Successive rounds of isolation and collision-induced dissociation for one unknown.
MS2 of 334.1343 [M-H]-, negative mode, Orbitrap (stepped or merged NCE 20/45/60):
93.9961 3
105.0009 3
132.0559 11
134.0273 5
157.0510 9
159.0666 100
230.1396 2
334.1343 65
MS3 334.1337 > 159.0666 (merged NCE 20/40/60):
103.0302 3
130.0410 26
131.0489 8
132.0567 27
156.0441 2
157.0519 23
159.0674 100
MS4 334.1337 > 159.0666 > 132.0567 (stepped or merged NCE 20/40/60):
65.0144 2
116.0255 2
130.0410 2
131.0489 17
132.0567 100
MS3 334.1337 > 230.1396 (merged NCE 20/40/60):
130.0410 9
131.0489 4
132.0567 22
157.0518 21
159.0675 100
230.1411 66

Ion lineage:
C15H20N5O2S- -(C7H13NO2S)-> C8H7N4- -(CHN)-> C7H6N3-
C15H20N5O2S- -(C3H4O2S)-> C12H16N5-
1. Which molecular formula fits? C15H21N5O2S
2. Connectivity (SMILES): C1CC1S(=O)(=O)N(C)CC1CN(c2ncnc3cc(C)[nH]c23)C1
3. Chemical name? N-methyl-N-[(1-{6-methyl-5H-pyrrolo[3,2-d]pyrimidin-4-yl}azetidin-3-yl)methyl]cyclopropanesulfonamide
